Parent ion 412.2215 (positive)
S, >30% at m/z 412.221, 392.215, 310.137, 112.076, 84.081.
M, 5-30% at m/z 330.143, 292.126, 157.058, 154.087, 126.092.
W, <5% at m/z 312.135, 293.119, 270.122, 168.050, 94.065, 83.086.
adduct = [M+H]+
candidate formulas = C12H30F4N7O2P (+1.8 ppm), C21H28F3N3O2 (+2.1 ppm), C17H24F3N9 (+8.6 ppm); 76 CHNOPSFCl formulas within 10 ppm
formula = C21H28F3N3O2
fragments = 392.215 C21H28F2N3O2+, 112.076 C6H10NO+, 84.081 C5H10N+
rdbe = 8
smiles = CC(=O)N1CCC(C(=O)Nc2cc(C(F)(F)F)ccc2NC2CCCCC2)CC1
instrument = Bruker timsTOF Pro 2
collision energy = stepped 20/40/60 eV
ccs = 194.4
